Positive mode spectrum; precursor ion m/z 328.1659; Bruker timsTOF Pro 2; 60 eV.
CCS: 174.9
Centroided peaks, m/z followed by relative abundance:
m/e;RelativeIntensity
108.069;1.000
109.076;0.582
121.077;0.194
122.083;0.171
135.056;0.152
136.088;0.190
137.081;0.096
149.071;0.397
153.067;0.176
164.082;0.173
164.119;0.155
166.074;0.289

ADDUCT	[M+H]+
FORMULA	C18H21N3O3
SMILES	CCN(C(=O)c1cnc2n1CCC2)C(Cc1ccccc1)C(=O)O
NAME	2-(N-ethyl-1-{5H,6H,7H-pyrrolo[1,2-a]imidazol-3-yl}formamido)-3-phenylpropanoic acid
